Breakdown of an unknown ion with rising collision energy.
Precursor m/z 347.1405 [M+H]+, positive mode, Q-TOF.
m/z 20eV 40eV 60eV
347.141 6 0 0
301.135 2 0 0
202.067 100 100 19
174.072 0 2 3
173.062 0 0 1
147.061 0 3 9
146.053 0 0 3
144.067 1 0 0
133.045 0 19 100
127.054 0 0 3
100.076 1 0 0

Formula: C18H19FN2O4
Smiles: Cn1c(C(=O)N2CCOC(C)(C(=O)O)C2)ccc1-c1ccc(F)cc1
